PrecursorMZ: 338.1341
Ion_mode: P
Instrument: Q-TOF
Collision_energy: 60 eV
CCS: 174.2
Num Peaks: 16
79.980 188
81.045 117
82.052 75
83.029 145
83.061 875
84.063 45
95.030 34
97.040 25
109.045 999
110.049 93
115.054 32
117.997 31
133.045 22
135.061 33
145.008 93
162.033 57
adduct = [M+H]+
precursor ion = C16H21FN3O2S+
fragments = 162.033 C4H8N3O2S+, 145.008 C4H5N2O2S+, 109.045 C7H6F+, 95.030 C6H4F+, 83.061 C4H7N2+, 82.052 C4H6N2+, 81.045 C4H5N2+, 79.980 H2NO2S+
diagnostic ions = 109.045 = fluorobenzyl
formula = C16H20FN3O2S
rdbe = 8
groups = sulfonamide; benzene ring; pyrazole; aryl fluoride
smiles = Cn1cc(S(=O)(=O)NCC2(c3ccc(F)cc3)CCCC2)cn1
name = N-{[1-(4-fluorophenyl)cyclopentyl]methyl}-1-methyl-1H-pyrazole-4-sulfonamide
